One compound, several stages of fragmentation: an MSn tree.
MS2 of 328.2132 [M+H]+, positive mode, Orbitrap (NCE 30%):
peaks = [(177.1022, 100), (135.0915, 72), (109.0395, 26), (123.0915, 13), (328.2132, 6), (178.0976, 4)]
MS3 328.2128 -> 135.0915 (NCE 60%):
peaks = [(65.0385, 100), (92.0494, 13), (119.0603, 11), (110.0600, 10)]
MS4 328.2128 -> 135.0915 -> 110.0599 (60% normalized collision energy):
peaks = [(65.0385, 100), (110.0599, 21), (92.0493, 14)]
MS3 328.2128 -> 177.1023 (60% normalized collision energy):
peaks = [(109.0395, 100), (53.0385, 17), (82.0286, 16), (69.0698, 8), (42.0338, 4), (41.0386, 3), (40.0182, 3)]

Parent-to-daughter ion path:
C18H26N5O+ -(C10H15N3O)-> C8H11N2+
C18H26N5O+ -(C8H13N3)-> C10H13N2O+
From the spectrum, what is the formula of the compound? C18H25N5O. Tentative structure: Cc1c(C(=O)NCc2ncccc2N(C)C)cnn1C1CCCC1.
